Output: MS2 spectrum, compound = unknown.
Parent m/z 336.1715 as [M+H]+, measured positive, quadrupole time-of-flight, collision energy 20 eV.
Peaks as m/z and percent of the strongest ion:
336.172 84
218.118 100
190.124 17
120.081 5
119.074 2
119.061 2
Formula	C20H21N3O2
Smiles	O=C(NCc1ccc(Cn2cnc3ccccc32)cc1)C1CCCO1
